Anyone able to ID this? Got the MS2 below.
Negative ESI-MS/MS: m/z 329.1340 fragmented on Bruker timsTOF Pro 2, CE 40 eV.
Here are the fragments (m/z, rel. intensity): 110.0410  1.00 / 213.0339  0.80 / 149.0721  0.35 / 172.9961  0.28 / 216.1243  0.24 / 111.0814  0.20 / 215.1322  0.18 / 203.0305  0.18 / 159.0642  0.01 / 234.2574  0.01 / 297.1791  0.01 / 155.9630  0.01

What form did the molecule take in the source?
[M-H]-
Parent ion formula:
C15H22FN2O3S-
What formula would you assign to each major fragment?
172.9961 C6H4FNO2S-, 111.0814 C7H11O-, 110.0410 C6H5FN-
What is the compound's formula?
C15H23FN2O3S
How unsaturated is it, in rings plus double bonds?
5
Which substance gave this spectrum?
3-fluoro-4-{[(2-hydroxy-1-methylcyclohexyl)methyl]amino}-N-methylbenzene-1-sulfonamide
Elucidated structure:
CNS(=O)(=O)c1ccc(NCC2(C)CCCCC2O)c(F)c1
